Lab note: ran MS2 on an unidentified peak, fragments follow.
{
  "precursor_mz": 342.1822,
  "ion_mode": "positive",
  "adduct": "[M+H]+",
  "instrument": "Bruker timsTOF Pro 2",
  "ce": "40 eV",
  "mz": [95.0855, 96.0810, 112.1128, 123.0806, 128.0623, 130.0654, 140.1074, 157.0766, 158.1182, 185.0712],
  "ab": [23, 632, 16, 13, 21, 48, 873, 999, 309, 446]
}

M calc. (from [M+H]+): 342.1822 - 1.0073 = 341.1749 Da
Accurate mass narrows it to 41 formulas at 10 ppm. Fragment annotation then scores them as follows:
C9H24FN9O2S -2.5 ppm, 85%
C19H23N3O3 +2.9 ppm, 100%
C9H21F2N9O3 +4.0 ppm, 99%
C13H24N7O2P +5.9 ppm, 87%
C12H20FN9O2 +7.4 ppm, 87%
Coverage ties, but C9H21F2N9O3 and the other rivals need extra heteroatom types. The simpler C19H23N3O3 is right (+2.9 ppm; RDBE 10).
Explained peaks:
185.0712 C11H9N2O+, loss of C8H15NO2
158.1182 C8H16NO2+, loss of C11H8N2O
157.0766 C10H9N2+, loss of C9H15NO3
140.1074 C8H14NO+, loss of C11H10N2O2
130.0654 C9H8N+, loss of C10H16N2O3
96.0810 C6H10N+, loss of C13H14N2O3
Give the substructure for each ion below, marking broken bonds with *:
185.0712 *C(=O)Cc1ccc(-n2cccn2)cc1
158.1182 *N1CCCC(CCC(=O)O)C1
157.0766 *Cc1ccc(-n2cccn2)cc1
96.0810 *CC1CCCN(*)C1
Match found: C19H23N3O3 / O=C(O)CCC1CCCN(C(=O)Cc2ccc(-n3cccn3)cc2)C1
